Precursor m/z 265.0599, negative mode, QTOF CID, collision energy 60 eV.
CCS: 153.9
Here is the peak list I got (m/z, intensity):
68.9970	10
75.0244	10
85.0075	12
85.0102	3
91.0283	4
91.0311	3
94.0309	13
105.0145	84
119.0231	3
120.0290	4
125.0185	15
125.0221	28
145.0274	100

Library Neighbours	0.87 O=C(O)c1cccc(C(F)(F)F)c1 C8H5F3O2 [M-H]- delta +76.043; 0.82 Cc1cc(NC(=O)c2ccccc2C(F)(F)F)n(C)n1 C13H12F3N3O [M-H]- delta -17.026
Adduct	[M-H]-
Candidate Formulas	C13H9F3N2O (+1.8 ppm), C12H20Cl2S (+3.4 ppm), C8H15F4O3P (-8.7 ppm), C10H18O4S2 (+9.5 ppm); 32 CHNOPSFCl formulas within 10 ppm
Formula	C13H9F3N2O
Precursor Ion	C13H8F3N2O-
Fragments	145.0274 C7H4F3-; 105.0145 C7H2F-; 85.0075 C7H-; 75.0244 C6H3-; 68.9970 CF3-
Groups	amide; benzene ring; pyridine; trifluoromethyl
Smiles	O=C(Nc1ccncc1)c1cccc(C(F)(F)F)c1
Name	N-(pyridin-4-yl)-3-(trifluoromethyl)benzamide
